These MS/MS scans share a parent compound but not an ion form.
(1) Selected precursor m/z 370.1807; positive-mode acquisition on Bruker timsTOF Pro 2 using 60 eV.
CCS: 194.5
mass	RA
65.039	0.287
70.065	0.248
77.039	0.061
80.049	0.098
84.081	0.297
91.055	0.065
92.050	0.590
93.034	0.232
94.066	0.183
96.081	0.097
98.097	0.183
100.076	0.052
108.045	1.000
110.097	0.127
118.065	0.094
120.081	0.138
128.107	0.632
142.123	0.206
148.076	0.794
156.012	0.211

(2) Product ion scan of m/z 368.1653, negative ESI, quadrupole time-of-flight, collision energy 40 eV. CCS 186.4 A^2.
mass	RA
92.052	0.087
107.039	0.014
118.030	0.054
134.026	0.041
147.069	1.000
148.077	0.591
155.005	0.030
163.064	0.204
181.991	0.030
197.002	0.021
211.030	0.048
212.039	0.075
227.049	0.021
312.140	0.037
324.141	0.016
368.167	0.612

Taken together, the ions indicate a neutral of 369.1734 from 370.1807 as [M+H]+; 369.1726 from 368.1653 as [M-H]-.
FORMULA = C17H27N3O4S
FRAGMENTS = from the [M-H]- precursor, 212.039 C9H10NO3S-, 148.077 C9H10NO-, 147.069 C9H9NO-, 118.030 C7H4NO-, 92.052 C6H6N-
SMILES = CCC(=O)Nc1ccc(S(=O)(=O)NCCN2CC(C)OC(C)C2)cc1
